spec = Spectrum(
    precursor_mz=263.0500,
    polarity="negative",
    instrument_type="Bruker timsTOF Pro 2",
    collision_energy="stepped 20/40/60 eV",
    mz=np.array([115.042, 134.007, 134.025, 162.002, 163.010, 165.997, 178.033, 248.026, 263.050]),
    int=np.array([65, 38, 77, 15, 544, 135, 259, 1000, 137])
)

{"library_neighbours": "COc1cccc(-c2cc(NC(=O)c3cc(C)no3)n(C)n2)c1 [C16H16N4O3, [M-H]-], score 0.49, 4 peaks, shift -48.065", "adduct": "[M-H]-", "neutral_mass": "264.0569", "candidate_formulas": "C6H11F3N2O6 (+1.3 ppm), C12H12N2O3S (+1.6 ppm), C6H15Cl2FN4O2 (+6.3 ppm); 39 CHNOPSFCl formulas within 10 ppm", "formula": "C12H12N2O3S", "fragments": "248.026 C11H8N2O3S-; 165.997 C7H4NO2S-; 163.010 C8H5NOS-", "neutral_losses": "CH3 (a methyl radical) to 248.026", "groups": "amide, benzene ring", "name": "N-(3-methanesulfinylphenyl)-3-methyl-1,2-oxazole-5-carboxamide", "smiles": "Cc1cc(C(=O)Nc2cccc(S(C)=O)c2)on1"}
